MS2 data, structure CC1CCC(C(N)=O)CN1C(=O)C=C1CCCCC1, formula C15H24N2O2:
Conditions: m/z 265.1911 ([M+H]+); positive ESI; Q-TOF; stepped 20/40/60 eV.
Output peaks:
77.0391=0.02 C6H5+
79.0548=0.05 C6H7+
81.0341=0.04 C5H5O+
81.0703=0.04 C6H9+
93.0706=0.04 C7H9+
95.0862=0.23 C7H11+
98.0971=0.19 C6H12N+
114.0921=0.07 C6H12NO+
123.0815=0.93 C8H11O+
126.0922=0.26 C7H12NO+
143.1189=1.00 C7H15N2O+
169.0976=0.04 C8H13N2O2+
248.1650=0.06 C15H22NO2+
265.1917=0.21 C15H25N2O2+
